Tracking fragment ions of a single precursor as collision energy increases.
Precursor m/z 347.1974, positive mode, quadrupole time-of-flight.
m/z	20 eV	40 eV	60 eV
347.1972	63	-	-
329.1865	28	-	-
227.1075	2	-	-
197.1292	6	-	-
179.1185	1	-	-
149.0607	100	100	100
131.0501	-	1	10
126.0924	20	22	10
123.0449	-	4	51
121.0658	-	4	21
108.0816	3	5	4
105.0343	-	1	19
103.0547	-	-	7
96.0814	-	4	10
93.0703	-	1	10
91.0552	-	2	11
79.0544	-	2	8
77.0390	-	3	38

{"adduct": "[M+H]+", "fragments": "329.1865 C19H25N2O3+; 149.0607 C9H9O2+; 126.0924 C7H12NO+; 123.0449 C7H7O2+; 121.0658 C8H9O+; 105.0343 C7H5O+; 91.0552 C7H7+; 77.0390 C6H5+", "formula": "C19H26N2O4", "smiles": "CCN(Cc1ccc2c(c1)OCCO2)C(=O)CN1CC(O)C2(CC2)C1"}
